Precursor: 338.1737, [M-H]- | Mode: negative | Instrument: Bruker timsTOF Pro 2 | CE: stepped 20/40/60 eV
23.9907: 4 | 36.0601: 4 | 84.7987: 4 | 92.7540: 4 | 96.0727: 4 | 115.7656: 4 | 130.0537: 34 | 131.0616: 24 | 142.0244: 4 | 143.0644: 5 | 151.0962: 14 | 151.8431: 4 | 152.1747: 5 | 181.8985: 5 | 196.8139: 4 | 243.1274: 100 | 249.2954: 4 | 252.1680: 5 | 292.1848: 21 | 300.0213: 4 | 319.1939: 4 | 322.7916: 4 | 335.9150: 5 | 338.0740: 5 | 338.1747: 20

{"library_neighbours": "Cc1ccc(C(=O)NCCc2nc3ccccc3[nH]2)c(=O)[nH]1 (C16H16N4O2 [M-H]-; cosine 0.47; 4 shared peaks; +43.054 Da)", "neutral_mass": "339.1808", "candidate_formulas": "C17H21N7O (+0.6 ppm), C14H30FN3OS2 (-1.3 ppm), C14H22FN7O2 (-2.7 ppm), C11H26ClN7O3 (+7.1 ppm), C10H26N7O4P (+7.6 ppm); 32 CHNOPSFCl formulas within 10 ppm", "formula": "C17H21N7O", "groups": "amide, tertiary amine, benzene ring, imidazole", "name": "N-[2-(1H-1,3-benzodiazol-2-yl)ethyl]-3,7-dimethyl-5H,6H,7H,8H-[1,2,4]triazolo[4,3-a]pyrazine-6-carboxamide", "smiles": "Cc1nnc2n1CC(C(=O)NCCc1nc3ccccc3[nH]1)N(C)C2"}
